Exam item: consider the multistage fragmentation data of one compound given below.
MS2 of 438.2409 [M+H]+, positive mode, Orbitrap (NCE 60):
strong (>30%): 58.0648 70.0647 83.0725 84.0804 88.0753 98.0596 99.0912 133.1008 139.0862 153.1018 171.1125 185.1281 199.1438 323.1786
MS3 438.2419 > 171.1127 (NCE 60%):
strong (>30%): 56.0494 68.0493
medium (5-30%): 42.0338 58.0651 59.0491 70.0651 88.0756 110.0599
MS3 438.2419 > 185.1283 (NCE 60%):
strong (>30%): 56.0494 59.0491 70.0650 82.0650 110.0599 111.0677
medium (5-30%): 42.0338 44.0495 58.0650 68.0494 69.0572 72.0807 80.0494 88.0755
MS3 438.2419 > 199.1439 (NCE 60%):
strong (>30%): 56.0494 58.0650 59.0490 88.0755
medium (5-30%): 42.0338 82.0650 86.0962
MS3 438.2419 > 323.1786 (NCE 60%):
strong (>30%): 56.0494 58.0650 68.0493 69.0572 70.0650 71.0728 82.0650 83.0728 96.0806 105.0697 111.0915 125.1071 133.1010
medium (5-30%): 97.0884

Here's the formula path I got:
C22H36N3O4S+ -(C14H21NO2S)-> C8H15N2O2+
C22H36N3O4S+ -(C13H19NO2S)-> C9H17N2O2+
C22H36N3O4S+ -(C12H17NO2S)-> C10H19N2O2+
C22H36N3O4S+ -(C5H9NO2)-> C17H27N2O2S+
Based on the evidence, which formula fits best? C22H35N3O4S. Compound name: 1-(2-METHOXYETHYL)-3-[4-(2,3,5,6-TETRAMETHYLBENZENESULFONYL)-1,4-DIAZEPAN-1-YL]PYRROLIDIN-2-ONE. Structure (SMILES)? C1CN(C2CCN(CCOC)C2=O)CCCN1S(=O)(=O)c1c(C)c(C)cc(C)c1C.
